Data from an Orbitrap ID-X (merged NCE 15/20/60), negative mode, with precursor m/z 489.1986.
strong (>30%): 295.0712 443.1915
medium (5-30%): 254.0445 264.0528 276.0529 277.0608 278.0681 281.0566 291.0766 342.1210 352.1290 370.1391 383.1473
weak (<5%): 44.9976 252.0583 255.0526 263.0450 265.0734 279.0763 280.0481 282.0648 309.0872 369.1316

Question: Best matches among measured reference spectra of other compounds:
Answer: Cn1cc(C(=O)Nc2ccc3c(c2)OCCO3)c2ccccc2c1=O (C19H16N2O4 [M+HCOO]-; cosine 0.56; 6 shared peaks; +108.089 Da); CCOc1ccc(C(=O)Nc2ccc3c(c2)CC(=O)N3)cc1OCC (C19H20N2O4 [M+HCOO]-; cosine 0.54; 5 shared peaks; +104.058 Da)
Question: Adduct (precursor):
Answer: [M+HCOO]-
Question: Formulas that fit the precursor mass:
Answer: C25H33ClN2OS (+0.4 ppm), C14H29F5N4O6 (-0.7 ppm), C22H28N4O6 (-1.1 ppm), C24H38Cl2OS (-3.7 ppm); 79 CHNOPSFCl formulas within 5 ppm
Question: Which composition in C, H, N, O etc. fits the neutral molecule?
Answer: C22H28N4O6
Question: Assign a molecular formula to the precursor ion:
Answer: C23H29N4O8-
Question: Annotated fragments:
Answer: 443.1915 C22H27N4O6-, 370.1391 C19H20N3O5-, 295.0712 C16H11N2O4-
Question: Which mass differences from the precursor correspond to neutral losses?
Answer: CH2O2 (formic acid from the adduct) to 443.1915
Question: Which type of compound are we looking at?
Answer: Benzenoids > Anthracenes > Anthraquinones
Question: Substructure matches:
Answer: ketone; phenol; alcohol; secondary amine; aniline nitrogen; benzene ring
Question: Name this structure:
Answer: mitoxantrone
Question: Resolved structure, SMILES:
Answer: O=C1c2c(O)ccc(O)c2C(=O)c2c(NCCNCCO)ccc(NCCNCCO)c21
